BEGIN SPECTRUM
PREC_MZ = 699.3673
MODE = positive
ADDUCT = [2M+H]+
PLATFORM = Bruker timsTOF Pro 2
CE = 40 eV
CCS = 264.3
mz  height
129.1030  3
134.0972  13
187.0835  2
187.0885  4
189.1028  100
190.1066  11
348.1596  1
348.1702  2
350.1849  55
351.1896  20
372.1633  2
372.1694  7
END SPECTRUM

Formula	C21H23N3O2
Smiles	CN1CCc2ccc(NCC(=O)N3CCCc4ccccc43)cc2C1=O
